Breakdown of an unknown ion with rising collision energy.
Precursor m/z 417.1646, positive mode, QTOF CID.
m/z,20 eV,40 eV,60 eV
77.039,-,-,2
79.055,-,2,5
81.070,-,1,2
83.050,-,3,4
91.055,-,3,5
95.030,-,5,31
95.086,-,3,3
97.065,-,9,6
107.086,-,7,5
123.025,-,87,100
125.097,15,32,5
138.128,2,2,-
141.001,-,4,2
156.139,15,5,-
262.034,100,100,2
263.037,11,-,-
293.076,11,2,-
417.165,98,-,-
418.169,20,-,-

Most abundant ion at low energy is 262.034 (C13H9FNO2S+); at high energy it is 123.025 (C7H4FO+).
{"adduct": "[M+H]+", "fragments": "293.076 C14H14FN2O2S+, 262.034 C13H9FNO2S+, 156.139 C9H18NO+, 125.097 C8H13O+, 123.025 C7H4FO+, 95.030 C6H4F+", "formula": "C22H25FN2O3S", "smiles": "Cc1cc(NC(=O)c2cccc(F)c2)sc1C(=O)N(C)C1C2CCOC2C1(C)C"}
